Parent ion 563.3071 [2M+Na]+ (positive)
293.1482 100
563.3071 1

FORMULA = C13H22N2O4
INSTRUMENT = Bruker timsTOF Pro 2
COLLISION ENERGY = stepped 20/40/60 eV
CCS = 230.0
